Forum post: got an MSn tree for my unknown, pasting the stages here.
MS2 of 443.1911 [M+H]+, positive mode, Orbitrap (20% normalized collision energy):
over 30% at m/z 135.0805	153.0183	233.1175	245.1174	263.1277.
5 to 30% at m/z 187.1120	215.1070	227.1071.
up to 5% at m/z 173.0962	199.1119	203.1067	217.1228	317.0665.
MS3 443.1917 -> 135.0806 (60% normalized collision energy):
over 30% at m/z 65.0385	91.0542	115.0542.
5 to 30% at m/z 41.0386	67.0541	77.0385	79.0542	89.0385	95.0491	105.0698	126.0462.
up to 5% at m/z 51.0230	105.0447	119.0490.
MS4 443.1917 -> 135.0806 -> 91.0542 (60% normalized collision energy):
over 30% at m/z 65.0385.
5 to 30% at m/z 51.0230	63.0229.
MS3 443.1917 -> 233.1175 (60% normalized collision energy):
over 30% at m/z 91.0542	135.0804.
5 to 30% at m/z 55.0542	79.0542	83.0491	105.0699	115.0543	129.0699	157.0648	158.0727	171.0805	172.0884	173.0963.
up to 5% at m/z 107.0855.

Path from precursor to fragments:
C21H31O10+ -(C12H20O9)-> C9H11O+ -(C2H4O)-> C7H7+
C21H31O10+ -(C7H14O7)-> C14H17O3+
FORMULA	C21H30O10
CLASS	Lipids and lipid-like molecules > Prenol lipids > Sesquiterpenoids
SMILES	CC(C=CC1(O)C(C)=CC(=O)CC1(C)COC1OC(CO)C(O)C(O)C1O)=CC(=O)O
